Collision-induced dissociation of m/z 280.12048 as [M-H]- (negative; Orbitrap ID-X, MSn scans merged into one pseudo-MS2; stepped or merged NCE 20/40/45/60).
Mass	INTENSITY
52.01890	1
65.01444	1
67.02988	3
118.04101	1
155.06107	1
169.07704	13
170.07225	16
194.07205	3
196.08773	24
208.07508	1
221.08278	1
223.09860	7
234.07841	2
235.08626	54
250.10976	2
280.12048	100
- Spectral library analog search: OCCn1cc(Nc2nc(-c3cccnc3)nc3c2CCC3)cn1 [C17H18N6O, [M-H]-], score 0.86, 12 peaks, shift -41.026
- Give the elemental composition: C15H15N5O
- In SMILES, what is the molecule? OCCn1cc(Nc2ccnc(-c3ccccc3)n2)cn1
